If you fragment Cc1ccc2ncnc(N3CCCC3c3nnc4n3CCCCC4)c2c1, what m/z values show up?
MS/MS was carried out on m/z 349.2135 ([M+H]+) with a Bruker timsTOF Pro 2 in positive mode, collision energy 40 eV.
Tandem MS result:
• 134.072; 7
• 138.103; 5
• 143.061; 3
• 148.087; 4
• 160.088; 4
• 164.119; 3
• 172.087; 5
• 190.134; 100
• 198.103; 3
• 212.119; 48
• 349.216; 3
CCS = 187.6
